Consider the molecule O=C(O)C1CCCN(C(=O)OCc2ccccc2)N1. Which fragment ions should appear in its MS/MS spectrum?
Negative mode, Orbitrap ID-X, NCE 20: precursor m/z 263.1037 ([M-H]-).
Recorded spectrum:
41.998 183
84.045 22
107.050 164
111.056 999
263.104 166
